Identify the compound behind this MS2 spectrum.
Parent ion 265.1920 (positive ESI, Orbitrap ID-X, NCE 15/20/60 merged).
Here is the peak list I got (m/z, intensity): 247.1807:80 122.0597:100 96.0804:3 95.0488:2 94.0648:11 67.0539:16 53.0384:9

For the [M+H]+ case the neutral comes to 265.1920 - 1.0073 = 264.1847 Da.
We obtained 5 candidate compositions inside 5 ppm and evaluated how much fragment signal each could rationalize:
C12H25FN2O3 -0.7 ppm, 36%
C8H24N8S +1.0 ppm, 12%
C15H24N2O2 +3.6 ppm, 100%
Formula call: C15H24N2O2 | +3.6 ppm | RDBE 5
Fragment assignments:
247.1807 C15H23N2O+, loss of water (H2O)
122.0597 C7H8NO+, loss of C8H17NO
94.0648 C6H8N+, loss of C9H17NO2
67.0539 C5H7+, loss of C10H18N2O2
53.0384 C4H5+, loss of C11H20N2O2
Bond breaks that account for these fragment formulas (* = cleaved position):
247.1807 *C1(CNC(=O)c2ccc(C)n2C)CCCCCC1
122.0597 *C(=O)c1ccc(C)n1C
94.0648 *c1ccc(C)n1C
Best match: Cc1ccc(C(=O)NCC2(O)CCCCCC2)n1C [C15H24N2O2]
